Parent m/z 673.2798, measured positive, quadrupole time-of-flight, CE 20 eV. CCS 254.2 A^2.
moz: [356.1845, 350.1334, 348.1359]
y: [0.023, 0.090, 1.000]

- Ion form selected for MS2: [2M+Na]+
- Molecular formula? C15H23N3O3S
